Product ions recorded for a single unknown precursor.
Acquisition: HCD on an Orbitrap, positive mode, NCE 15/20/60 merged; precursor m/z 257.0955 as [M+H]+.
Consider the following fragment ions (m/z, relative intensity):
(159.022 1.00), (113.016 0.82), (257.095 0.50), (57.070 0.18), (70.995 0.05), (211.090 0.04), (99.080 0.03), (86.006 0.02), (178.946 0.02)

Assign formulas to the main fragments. 211.090 C10H15N2OS+; 159.022 C5H7N2O2S+; 113.016 C4H5N2S+; 57.070 C4H9+
Neutral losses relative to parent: CH2O2 (formic acid (or H2O + CO)) to 211.090
Do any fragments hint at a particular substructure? 57.070 = butyl cation
What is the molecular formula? C11H16N2O3S
Does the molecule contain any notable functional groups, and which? carboxylic acid, amide, thiazole
Tentative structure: CC(C)(C)CC(=O)Nc1nc(CC(=O)O)cs1
